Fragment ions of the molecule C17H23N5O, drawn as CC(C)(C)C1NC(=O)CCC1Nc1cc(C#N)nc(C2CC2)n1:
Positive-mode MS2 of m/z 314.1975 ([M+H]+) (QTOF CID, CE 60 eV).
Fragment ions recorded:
67.0300 38
68.0504 28 C4H6N+
78.0348 5 C5H4N+
80.0504 6 C5H6N+
84.0453 70 C4H6NO+
94.0404 24
95.0861 6 C7H11+
96.0813 9 C6H10N+
98.0607 22 C5H8NO+
105.0451 8
111.1045 5 C7H13N+
117.0455 13 C7H5N2+
134.0720 5 C7H8N3+
144.0561 21 C8H6N3+
161.0828 100 C8H9N4+
